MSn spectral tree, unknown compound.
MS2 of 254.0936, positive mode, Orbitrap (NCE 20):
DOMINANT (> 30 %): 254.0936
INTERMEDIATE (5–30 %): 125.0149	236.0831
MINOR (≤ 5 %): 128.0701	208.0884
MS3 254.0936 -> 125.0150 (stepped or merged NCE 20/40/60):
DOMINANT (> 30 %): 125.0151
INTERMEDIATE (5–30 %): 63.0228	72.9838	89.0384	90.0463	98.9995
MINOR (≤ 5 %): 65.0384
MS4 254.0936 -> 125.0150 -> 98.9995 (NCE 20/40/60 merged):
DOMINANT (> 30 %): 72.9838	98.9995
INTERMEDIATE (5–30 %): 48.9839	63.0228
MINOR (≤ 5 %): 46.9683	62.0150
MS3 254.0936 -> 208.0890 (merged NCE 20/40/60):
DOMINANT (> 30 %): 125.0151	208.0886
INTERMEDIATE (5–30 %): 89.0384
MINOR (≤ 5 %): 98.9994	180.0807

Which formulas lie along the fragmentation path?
C13H17ClNO2+ -(C6H11NO2)-> C7H6Cl+ -(C2H2)-> C5H4Cl+
C13H17ClNO2+ -(CH2O2)-> C12H15ClN+
{"adduct": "[M+H]+", "formula": "C13H16ClNO2", "smiles": "O=C(O)C1CCCN(Cc2ccccc2Cl)C1"}
